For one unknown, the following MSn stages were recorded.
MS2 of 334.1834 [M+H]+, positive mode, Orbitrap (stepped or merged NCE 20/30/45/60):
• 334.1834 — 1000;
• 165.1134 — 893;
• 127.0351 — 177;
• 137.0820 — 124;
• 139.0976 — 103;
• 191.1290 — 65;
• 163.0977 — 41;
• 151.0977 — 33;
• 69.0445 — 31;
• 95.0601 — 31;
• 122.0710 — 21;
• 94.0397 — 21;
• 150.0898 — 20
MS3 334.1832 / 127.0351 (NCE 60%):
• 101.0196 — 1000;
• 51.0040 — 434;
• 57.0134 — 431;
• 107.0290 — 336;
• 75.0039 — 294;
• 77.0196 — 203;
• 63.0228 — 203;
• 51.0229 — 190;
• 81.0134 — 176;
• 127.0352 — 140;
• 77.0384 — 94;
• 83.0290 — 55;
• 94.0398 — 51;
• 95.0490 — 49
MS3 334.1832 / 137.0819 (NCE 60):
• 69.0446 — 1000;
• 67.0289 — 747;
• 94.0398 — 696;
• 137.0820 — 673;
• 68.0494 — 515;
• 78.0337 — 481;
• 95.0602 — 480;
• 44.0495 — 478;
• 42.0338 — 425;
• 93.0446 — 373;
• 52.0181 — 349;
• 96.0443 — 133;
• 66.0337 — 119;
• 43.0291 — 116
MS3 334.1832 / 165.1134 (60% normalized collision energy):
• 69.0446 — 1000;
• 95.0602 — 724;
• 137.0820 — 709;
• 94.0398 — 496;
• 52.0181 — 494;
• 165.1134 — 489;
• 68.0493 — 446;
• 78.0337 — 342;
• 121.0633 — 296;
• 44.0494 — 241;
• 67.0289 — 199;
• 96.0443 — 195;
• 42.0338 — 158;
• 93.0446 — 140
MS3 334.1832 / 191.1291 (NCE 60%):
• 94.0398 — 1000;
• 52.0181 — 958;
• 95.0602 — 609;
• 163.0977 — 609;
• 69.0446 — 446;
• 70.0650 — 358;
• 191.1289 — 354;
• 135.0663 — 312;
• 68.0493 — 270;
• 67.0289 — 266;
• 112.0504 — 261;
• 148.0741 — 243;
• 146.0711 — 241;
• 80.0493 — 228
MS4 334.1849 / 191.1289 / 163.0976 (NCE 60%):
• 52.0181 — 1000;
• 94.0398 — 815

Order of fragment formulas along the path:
C17H22F2N5+, minus C10H17N5 gives C7H5F2+
C17H22F2N5+, minus C11H13F2N gives C6H9N4+
C17H22F2N5+, minus C9H9F2N gives C8H13N4+
C17H22F2N5+, minus C7H7F2N gives C10H15N4+, minus C2H4 gives C8H11N4+
Which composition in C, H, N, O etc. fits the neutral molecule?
C17H21F2N5
Molecular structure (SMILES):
c1cc(NCC)nc(N2CCN(Cc3ccc(F)c(F)c3)CC2)n1
